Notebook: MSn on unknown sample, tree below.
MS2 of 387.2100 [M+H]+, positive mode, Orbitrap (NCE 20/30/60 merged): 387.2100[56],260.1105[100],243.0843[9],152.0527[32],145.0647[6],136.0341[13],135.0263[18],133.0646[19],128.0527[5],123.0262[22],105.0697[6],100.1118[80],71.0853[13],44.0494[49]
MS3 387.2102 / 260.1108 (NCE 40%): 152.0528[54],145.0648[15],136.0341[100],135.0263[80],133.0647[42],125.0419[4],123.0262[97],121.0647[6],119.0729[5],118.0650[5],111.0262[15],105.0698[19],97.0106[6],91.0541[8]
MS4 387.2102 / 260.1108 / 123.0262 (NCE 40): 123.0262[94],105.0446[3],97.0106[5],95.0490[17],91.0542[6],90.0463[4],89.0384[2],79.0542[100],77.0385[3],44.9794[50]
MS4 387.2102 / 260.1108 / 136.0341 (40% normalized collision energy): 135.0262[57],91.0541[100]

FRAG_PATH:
C22H31N2O2S+, minus C7H13NO gives C15H18NOS+, minus C8H11NO gives C7H7S+
C22H31N2O2S+, minus C7H13NO gives C15H18NOS+, minus C7H10NO gives C8H8S+
formula: C22H30N2O2S
smiles: CCC(C)CNCC(=O)N1CCc2sccc2C1COc1cccc(C)c1
name: RU-SKI 43
